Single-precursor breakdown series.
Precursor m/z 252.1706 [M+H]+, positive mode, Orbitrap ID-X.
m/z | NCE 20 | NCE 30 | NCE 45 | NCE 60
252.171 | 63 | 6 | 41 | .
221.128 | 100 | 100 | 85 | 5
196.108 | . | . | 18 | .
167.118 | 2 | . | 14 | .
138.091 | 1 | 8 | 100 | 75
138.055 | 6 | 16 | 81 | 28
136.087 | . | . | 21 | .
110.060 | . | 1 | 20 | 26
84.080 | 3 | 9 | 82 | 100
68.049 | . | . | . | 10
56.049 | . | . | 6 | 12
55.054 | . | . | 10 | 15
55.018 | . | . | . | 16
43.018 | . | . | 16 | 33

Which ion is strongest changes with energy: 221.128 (C12H17N2O2+) at the low end, 84.080 (C5H10N+) at the high end.
Question: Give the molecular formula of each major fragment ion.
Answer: 221.128 C12H17N2O2+; 196.108 C9H14N3O2+; 167.118 C9H15N2O+; 138.091 C8H12NO+; 138.055 C7H8NO2+; 110.060 C6H8NO+; 84.080 C5H10N+; 68.049 C4H6N+
Question: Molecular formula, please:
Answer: C13H21N3O2
Question: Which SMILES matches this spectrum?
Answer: CNCC1CCCN1C(=O)CCc1cc(C)on1
